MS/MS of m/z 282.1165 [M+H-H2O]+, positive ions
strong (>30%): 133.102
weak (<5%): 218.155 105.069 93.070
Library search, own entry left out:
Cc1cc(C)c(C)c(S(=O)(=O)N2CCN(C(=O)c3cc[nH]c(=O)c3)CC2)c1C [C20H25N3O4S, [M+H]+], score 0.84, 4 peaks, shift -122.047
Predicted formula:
C14H21NO4S
Major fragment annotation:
133.102 C10H13+
Molecular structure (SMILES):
Cc1cc(C)c(C)c(S(=O)(=O)NCCCC(=O)O)c1C
Instrument:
Bruker timsTOF Pro 2
Collision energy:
20 eV
Collision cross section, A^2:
165.1
